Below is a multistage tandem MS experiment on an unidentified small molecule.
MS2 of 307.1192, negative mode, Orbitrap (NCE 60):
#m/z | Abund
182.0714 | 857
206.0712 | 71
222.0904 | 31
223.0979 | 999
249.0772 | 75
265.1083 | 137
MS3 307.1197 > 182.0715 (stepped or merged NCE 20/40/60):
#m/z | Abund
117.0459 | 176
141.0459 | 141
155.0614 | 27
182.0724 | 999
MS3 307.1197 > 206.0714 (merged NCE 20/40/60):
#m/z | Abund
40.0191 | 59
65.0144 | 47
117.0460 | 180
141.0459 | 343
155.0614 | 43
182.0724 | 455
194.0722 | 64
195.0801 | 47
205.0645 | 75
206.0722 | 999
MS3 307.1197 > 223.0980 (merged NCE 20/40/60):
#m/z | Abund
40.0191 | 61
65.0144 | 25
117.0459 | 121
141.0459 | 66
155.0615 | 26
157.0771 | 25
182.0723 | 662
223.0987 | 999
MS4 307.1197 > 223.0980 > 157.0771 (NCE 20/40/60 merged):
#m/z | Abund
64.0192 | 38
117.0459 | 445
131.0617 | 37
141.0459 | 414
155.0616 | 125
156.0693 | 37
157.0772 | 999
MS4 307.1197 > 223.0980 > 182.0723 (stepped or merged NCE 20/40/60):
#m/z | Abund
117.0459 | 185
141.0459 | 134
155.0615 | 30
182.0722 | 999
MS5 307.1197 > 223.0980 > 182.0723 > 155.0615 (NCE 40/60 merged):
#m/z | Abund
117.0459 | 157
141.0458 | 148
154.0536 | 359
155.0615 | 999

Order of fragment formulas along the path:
C17H15N4O2- -(C4H7NO2)-> C13H8N3-
C17H15N4O2- -(C4H4O2)-> C13H11N4- -(C3H2N2)-> C10H9N2-
C17H15N4O2- -(C4H4O2)-> C13H11N4- -(C2H3N)-> C11H8N3- -(CHN)-> C10H7N2-
Q: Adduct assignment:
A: [M-H]-
Q: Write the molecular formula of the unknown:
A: C17H16N4O2
Q: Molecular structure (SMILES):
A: CC(=O)Nc1cc(NC(C)=O)cc(-c2nc3ccccc3[nH]2)c1
